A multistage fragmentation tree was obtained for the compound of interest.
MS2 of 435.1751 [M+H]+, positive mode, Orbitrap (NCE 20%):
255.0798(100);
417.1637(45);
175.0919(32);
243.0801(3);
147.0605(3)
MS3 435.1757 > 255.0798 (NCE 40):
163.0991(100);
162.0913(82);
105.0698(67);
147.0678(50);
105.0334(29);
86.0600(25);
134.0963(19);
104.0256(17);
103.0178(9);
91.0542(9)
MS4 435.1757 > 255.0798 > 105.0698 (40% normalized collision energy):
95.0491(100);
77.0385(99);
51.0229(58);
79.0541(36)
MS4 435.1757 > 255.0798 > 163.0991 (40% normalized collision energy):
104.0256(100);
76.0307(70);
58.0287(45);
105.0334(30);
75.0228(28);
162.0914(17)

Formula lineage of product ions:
C22H28FN2O4S+ -(C11H13FO)-> C11H15N2O3S+ -(C3H6N2O3S)-> C8H9+
C22H28FN2O4S+ -(C11H13FO)-> C11H15N2O3S+ -(CH2NO2S)-> C10H13NO+
Determine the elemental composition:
C22H27FN2O4S
Putative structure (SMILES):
CCN(C)C(=O)c1cccc(S(=O)(=O)N2CCC(O)(Cc3ccccc3F)CC2)c1
